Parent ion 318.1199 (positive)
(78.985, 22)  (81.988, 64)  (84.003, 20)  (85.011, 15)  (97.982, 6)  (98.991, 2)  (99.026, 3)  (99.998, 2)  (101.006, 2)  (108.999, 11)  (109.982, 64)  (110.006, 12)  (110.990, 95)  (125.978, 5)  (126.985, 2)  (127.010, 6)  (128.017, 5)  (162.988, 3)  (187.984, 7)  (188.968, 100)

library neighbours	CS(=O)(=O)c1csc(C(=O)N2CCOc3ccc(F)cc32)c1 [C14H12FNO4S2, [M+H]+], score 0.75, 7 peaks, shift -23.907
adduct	[M+H]+
formula	C14H23NO3S2
smiles	C(=O)(c1cc(S(C)(=O)=O)cs1)N(C(C)CC)C(C)CC
instrument	Bruker timsTOF Pro 2
collision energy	60 eV
ccs	176.6
